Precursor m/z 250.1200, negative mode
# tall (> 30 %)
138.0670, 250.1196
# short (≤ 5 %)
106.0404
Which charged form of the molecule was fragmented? [M-H]-. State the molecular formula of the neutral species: C12H17N3O3. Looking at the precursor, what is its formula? C12H16N3O3-. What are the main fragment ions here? 138.0670 C6H8N3O-. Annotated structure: COc1cc(C)nc(NC2CCCC2C(=O)O)n1. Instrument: Bruker timsTOF Pro 2. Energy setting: 20 eV. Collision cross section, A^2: 166.1.
